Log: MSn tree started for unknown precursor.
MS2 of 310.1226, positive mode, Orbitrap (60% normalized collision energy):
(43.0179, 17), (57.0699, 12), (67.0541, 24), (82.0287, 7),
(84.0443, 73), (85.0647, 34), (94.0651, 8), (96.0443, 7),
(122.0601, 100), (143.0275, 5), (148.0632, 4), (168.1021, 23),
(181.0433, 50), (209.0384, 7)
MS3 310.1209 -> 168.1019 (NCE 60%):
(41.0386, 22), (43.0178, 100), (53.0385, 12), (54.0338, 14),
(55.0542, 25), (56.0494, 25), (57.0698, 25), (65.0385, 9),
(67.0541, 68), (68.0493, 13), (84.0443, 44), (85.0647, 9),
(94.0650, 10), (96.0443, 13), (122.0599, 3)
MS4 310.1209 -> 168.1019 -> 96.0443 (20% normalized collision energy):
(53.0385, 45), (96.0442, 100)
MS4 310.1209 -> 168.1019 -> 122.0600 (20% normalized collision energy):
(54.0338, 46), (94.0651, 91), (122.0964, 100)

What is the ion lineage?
C14H20N3O3S+ -(C5H6N2OS)-> C9H14NO2+ -(C4H8O)-> C5H6NO+
C14H20N3O3S+ -(C5H6N2OS)-> C9H14NO2+ -(C2H6O)-> C7H8NO+
{"adduct": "[M+H]+", "formula": "C14H19N3O3S", "smiles": "Cc1cnc2n(c1=O)C(CC(=O)NCC1CCCO1)CS2"}
